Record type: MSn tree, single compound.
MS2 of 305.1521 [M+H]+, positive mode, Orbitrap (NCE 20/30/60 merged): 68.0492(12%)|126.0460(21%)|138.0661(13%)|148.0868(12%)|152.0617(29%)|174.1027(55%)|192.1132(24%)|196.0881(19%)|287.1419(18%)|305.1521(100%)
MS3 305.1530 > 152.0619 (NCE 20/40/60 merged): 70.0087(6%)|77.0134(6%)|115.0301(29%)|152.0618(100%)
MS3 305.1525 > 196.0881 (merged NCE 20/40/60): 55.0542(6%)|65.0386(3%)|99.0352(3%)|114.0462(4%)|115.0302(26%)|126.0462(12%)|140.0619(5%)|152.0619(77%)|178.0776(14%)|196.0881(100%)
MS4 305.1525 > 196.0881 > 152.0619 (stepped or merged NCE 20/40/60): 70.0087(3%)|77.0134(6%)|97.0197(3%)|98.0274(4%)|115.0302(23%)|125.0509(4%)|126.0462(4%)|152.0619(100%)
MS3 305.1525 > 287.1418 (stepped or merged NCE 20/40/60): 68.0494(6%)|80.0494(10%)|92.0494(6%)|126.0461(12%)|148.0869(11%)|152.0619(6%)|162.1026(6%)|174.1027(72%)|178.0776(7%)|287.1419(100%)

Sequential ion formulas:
C14H18FN6O+ -(C7H11N3O)-> C7H7FN3+
C14H18FN6O+ -(C5H7N3)-> C9H11FN3O+ -(C2H4O)-> C7H7FN3+
C14H18FN6O+ -(H2O)-> C14H16FN6+
Question: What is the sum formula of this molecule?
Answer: C14H17FN6O
Question: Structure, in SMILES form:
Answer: Fc1cnc(NCC2CCC(c3nc(C4CC4)n[nH]3)O2)nc1
Question: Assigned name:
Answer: N-{[(2R,5S)-5-(3-cyclopropyl-1H-1,2,4-triazol-5-yl)oxolan-2-yl]methyl}-5-fluoropyrimidin-2-amine
